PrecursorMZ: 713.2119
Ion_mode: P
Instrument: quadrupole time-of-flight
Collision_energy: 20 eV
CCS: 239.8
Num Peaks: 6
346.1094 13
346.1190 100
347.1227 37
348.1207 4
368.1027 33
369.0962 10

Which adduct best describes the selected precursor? [2M+Na]+. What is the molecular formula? C20H15N3O3. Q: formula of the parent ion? C40H30N6NaO6+. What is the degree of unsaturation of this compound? 15.
